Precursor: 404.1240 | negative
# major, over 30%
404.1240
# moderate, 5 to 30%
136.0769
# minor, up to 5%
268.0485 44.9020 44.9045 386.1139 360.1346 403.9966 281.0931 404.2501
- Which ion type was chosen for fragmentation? [M-H]-
- Possible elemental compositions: C19H23ClF3NO3 (-1.4 ppm), C22H19N3O5 (-2.9 ppm), C21H25FNO2PS (-3.7 ppm), C15H24F5N3S2 (-4.7 ppm); 80 CHNOPSFCl formulas within 5 ppm
- From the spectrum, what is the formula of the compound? C22H19N3O5
- Label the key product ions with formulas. 268.0485 C14H8N2O4-, 136.0769 C8H10NO-
- Count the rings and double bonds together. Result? 15
- Top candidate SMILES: O=C(Nc1ccccc1C(=O)Nc1ccc(CCO)cc1)c1ccc([N+](=O)[O-])cc1
- Instrument: Orbitrap ID-X
- Collision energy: NCE 20
